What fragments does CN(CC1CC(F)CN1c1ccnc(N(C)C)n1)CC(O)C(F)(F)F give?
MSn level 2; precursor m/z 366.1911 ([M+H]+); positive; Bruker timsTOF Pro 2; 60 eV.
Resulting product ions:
m/z 95.0609/0.21, 108.0564/0.32, 120.0573/0.13, 122.0719/1.00, 137.0945/0.16, 149.0830/0.16, 151.0987/0.13, 160.0874/0.10 "C9H10N3+", 161.0858/0.08, 163.0992/0.44, 164.1067/0.44, 177.1145/0.15, 187.0987/0.09, 188.1065/0.08, 189.1142/0.25, 191.1297/0.15, 201.1143/0.08, 203.1302/0.78, 211.1360/0.12, 223.1364/0.37
